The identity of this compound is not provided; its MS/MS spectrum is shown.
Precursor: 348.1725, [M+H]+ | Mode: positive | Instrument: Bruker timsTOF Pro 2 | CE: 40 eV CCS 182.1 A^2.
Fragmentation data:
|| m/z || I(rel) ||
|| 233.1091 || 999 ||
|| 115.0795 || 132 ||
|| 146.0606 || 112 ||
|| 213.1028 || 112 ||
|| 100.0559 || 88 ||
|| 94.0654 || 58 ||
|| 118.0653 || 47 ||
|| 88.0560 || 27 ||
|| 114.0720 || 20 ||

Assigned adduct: [M+H]+. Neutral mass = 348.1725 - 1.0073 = 347.1652 Da.
Mass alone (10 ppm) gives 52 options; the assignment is C18H22FN3O3, error +2.0 ppm, RDBE 9.
Taking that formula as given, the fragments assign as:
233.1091 C13H14FN2O+, loss of C5H9NO2
213.1028 C13H13N2O+, loss of C5H10FNO2
146.0606 C9H8NO+, loss of C9H15FN2O2
118.0653 C8H8N+, loss of C10H15FN2O3
115.0795 C6H10FN+, loss of C12H13N2O3
100.0559 C5H7FN+, loss of C13H16N2O3
94.0654 C6H8N+, loss of C12H15FN2O3
Identified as N#Cc1cccc(OCCN2CC(F)CC2C(=O)N2CCOCC2)c1 (molecular formula C18H22FN3O3).
